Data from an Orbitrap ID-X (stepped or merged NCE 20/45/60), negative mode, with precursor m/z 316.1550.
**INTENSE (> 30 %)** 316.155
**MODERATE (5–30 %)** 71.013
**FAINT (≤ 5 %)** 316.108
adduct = [M-H]-
candidate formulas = C13H24ClN5O2 (+1.3 ppm), C18H23NO4 (-1.4 ppm), C11H20FN7O3 (+3.5 ppm), C13H26F3NO2S (-4.3 ppm); 15 CHNOPSFCl formulas within 5 ppm
formula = C18H23NO4
precursor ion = C18H22NO4-
fragments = 71.013 C3H3O2-
smiles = O=C(O)C1CC(C2CCN(C(=O)OCc3ccccc3)CC2)C1
